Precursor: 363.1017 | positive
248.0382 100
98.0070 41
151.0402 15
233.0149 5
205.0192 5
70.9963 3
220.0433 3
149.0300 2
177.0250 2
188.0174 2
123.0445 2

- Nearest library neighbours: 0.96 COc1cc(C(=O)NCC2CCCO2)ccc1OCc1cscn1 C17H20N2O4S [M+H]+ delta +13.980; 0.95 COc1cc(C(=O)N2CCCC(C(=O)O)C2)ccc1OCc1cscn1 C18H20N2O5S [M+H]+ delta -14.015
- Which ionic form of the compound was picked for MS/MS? [M+H]+
- Neutral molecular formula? C17H18N2O5S
- What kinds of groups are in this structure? carboxylic acid; amide; methoxy; benzene ring; pyrrolidine; thiazole
- Report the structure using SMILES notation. COc1cc(C(=O)N2CCCC2C(=O)O)ccc1OCc1cscn1
- Title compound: 1-{3-methoxy-4-[(1,3-thiazol-4-yl)methoxy]benzoyl}pyrrolidine-2-carboxylic acid
- Which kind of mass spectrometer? Bruker timsTOF Pro 2
- CE: 20/40/60 eV combined
- Collision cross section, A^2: 182.9
